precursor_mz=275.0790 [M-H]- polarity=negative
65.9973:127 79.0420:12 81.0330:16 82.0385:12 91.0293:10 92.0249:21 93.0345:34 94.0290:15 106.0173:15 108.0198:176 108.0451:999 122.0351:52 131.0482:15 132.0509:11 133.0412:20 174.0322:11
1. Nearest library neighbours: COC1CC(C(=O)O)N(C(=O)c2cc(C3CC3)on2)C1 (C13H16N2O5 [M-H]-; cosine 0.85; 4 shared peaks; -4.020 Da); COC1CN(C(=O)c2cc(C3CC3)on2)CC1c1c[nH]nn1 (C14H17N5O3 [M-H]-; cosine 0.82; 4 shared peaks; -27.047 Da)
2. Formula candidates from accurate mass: C12H12N4O4 (+1.5 ppm), C15H11F3N2 (-4.2 ppm), C10H17FN4S2 (-5.8 ppm); 33 CHNOPSFCl formulas within 10 ppm
3. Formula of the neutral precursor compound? C12H12N4O4
4. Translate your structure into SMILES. O=C(O)Cn1cc(NC(=O)c2cc(C3CC3)on2)cn1
5. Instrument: Bruker timsTOF Pro 2
6. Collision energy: 60 eV
7. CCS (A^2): 170.2
